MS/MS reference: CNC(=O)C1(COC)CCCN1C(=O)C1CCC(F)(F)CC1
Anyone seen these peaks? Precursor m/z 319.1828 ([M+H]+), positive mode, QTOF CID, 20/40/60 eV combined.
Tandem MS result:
[79.0545:4] [C6H7+]
[82.0654:12] [C5H8N+]
[99.0611:20] [C6H8F+]
[100.0760:2] [C5H10NO+]
[114.0919:100] [C6H12NO+]
[119.0671:6] [C6H9F2+]
[173.1290:3] [C8H17N2O2+]
[244.1156:2] [C12H16F2NO2+]
[260.1463:40] [C13H20F2NO2+]
[287.1574:29] [C14H21F2N2O2+]
[288.1409:16] [C14H20F2NO3+]
[319.1832:3] [C15H25F2N2O3+]
